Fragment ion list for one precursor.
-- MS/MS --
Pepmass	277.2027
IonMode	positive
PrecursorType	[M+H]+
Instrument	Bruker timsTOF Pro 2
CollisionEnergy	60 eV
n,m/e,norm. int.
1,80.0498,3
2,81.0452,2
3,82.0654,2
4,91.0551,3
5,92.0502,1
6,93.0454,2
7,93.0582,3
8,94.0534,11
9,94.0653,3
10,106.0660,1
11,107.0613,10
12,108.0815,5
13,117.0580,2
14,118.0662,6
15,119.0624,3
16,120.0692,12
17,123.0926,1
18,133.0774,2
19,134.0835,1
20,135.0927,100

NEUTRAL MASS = 276.1950
PRECURSOR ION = C15H25N4O+
FRAGMENTS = 135.0927 C8H11N2+; 120.0692 C7H8N2+; 119.0624 C7H7N2+; 118.0662 C8H8N+; 108.0815 C7H10N+; 107.0613 C6H7N2+; 94.0534 C5H6N2+; 93.0582 C6H7N+
FORMULA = C15H24N4O
RDBE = 6
GROUPS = urea, piperidine, imidazole
NAME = N-({5H,6H,7H,8H-imidazo[1,2-a]pyridin-2-yl}methyl)-3-methylpiperidine-1-carboxamide
SMILES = CC1CCCN(C(=O)NCc2cn3c(n2)CCCC3)C1
